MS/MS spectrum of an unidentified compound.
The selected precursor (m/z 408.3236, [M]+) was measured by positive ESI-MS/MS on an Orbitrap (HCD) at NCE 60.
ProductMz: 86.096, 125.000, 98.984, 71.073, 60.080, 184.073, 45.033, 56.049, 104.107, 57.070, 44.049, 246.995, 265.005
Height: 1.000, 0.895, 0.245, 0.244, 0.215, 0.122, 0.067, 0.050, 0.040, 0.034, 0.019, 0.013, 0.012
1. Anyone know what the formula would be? C21H47NO4P+
2. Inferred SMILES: C[N+](C)(C)CCOP(=O)(O)OCCCCCCCCCCCCCCCC
3. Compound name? Miltefosine
